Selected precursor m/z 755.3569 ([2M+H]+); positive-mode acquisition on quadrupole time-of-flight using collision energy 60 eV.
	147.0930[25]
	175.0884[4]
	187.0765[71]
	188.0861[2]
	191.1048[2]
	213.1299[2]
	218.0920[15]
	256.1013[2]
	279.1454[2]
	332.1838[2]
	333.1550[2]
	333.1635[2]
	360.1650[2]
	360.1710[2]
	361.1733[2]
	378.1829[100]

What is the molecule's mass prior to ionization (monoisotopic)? 377.1739
Determine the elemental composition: C22H23N3O3
Assign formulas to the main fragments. 378.1829 C22H24N3O3+; 187.0765 C12H11O2+; 147.0930 C9H11N2+
Degree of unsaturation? 13
Elucidated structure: c1cc(C)c2oc(C(=O)NC3CCCN(c4cccnc4)C3=O)c(C)c2c1C
Q: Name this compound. 3,4,7-trimethyl-N-[2-oxo-1-(pyridin-3-yl)piperidin-3-yl]-1-benzofuran-2-carboxamide
